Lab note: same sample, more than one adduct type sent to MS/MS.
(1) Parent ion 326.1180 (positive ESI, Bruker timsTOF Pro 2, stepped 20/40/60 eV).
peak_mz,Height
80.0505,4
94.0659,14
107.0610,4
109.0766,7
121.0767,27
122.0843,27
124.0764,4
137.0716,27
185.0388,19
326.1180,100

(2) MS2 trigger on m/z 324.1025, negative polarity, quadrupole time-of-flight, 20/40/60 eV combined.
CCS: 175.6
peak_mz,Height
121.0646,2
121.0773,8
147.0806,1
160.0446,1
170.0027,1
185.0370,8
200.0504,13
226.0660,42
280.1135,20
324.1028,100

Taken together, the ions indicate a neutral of 325.1107 from 326.1180 as [M+H]+; 325.1098 from 324.1025 as [M-H]-.
Formula	C14H19N3O4S
Fragments	from the [M+H]+ precursor, 185.0388 C7H9N2O2S+, 122.0843 C7H10N2+, 121.0767 C7H9N2+, 109.0766 C6H9N2+, 94.0659 C6H8N+
Smiles	CN(C)c1ccc(S(=O)(=O)N2C3CCC2C(C(=O)O)C3)cn1
